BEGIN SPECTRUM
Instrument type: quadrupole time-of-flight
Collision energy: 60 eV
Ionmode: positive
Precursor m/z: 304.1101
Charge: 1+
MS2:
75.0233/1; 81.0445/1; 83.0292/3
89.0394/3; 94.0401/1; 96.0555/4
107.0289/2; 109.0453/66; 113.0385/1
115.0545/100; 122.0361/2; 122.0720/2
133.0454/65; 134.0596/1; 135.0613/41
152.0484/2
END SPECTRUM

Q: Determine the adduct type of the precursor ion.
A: [M+H]+
Q: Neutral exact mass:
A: 303.1019
Q: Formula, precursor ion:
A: C15H15FN3O3+
Q: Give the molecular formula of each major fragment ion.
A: 133.0454 C9H6F+, 115.0545 C9H7+, 109.0453 C7H6F+
Q: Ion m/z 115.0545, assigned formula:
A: C9H7+
Q: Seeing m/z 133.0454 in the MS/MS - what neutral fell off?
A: C6H9N3O3
Q: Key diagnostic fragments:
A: 109.0453 = fluorobenzyl
Q: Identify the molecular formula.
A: C15H14FN3O3
Q: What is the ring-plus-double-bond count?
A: 10
Q: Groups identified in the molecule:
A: carboxylic acid, amide, benzene ring, pyrazole, aryl fluoride
Q: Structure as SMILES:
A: O=C(O)Cn1ccc(NC(=O)C2(c3cccc(F)c3)CC2)n1
Q: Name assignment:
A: 2-{3-[1-(3-fluorophenyl)cyclopropaneamido]-1H-pyrazol-1-yl}acetic acid
